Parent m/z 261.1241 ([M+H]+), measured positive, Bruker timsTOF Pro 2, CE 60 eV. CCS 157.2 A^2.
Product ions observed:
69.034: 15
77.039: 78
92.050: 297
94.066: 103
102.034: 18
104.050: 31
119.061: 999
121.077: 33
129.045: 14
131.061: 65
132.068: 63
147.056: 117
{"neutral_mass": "260.1161", "precursor_ion": "C14H17N2O3+", "fragments": "147.056 C8H7N2O+; 119.061 C7H7N2+; 94.066 C6H8N+; 92.050 C6H6N+; 77.039 C6H5+", "diagnostic_ions": "77.039 = phenyl", "formula": "C14H16N2O3", "rdbe": "8", "groups": "amide, lactam, benzene ring", "name": "4-[2-(oxolan-3-yl)acetyl]-1,2,3,4-tetrahydroquinoxalin-2-one", "smiles": "O=C1CN(C(=O)CC2CCOC2)c2ccccc2N1"}
